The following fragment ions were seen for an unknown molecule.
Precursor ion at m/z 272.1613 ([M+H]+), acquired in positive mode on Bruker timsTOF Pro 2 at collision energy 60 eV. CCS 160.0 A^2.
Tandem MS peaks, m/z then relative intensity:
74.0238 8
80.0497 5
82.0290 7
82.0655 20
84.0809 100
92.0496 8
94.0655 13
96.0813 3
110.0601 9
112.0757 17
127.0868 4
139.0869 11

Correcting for [M+H]+, the parent compound comes out at 272.1613 - 1.0073 = 271.1540 Da.
Neutral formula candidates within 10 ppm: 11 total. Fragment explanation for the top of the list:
C13H17N7 -1.9 ppm, 72%
C15H20F3N -2.8 ppm, 72%
C12H21N3O4 +3.0 ppm, 100%
C10H18FN7O -6.1 ppm, 96%
C12H22ClN5 -8.7 ppm, 72%
Fragment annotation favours C12H21N3O4, with a +3.0 ppm error and RDBE of 4.
How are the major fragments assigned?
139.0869 C7H11N2O+, loss of C5H11NO3
112.0757 C6H10NO+, loss of C6H12N2O3
110.0601 C6H8NO+, loss of C6H14N2O3
94.0655 C6H8N+, loss of C6H14N2O4
84.0809 C5H10N+, loss of C7H12N2O4; tetrahydropyridinium (piperidine type)
82.0655 C5H8N+, loss of C7H14N2O4
74.0238 C2H4NO2+, loss of C10H18N2O2
The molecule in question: 2-[1-(1-carbamoylpiperidin-3-yl)-N-(propan-2-yl)formamido]acetic acid (C12H21N3O4), SMILES CC(C)N(CC(=O)O)C(=O)C1CCCN(C(N)=O)C1.
Heads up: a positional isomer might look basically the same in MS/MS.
